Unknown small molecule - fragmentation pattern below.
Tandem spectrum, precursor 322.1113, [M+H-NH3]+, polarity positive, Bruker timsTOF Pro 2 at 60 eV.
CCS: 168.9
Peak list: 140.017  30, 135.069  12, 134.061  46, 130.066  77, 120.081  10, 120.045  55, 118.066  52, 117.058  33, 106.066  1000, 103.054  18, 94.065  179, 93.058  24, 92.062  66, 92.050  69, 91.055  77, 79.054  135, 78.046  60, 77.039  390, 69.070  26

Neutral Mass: 338.1300
Fragments: 106.066 C7H8N+; 94.065 C6H8N+; 91.055 C7H7+; 79.054 C6H7+; 77.039 C6H5+
Diagnostic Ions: 77.039 = phenyl
Formula: C16H22N2O4S
Rdbe: 7
Groups: amide; benzene ring
Smiles: NC(=O)CCN(C(=O)CS(=O)(=O)C1CCCC1)c1ccccc1
